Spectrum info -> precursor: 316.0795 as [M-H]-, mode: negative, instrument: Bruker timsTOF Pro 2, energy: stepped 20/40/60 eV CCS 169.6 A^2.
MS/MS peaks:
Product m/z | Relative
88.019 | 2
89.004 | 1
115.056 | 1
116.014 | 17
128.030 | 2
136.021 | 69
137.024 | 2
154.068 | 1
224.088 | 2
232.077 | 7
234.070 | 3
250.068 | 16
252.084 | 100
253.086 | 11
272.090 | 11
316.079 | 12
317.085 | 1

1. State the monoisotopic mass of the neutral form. 317.0863
2. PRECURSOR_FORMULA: C17H12F2NO3-
3. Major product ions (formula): 272.090 C16H12F2NO-; 136.021 C7H3FNO-; 116.014 C7H2NO-
4. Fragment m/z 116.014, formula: C7H2NO-
5. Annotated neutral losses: CO2 (carbon dioxide) to 272.090
6. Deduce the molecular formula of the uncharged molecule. C17H13F2NO3
7. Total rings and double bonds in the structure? 11
8. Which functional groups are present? lactone; amide; benzene ring; aryl fluoride
9. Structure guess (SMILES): CC1(C(=O)Nc2ccc(F)cc2F)Cc2ccccc2C(=O)O1
10. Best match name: N-(2,4-difluorophenyl)-3-methyl-1-oxo-3,4-dihydro-1H-2-benzopyran-3-carboxamide
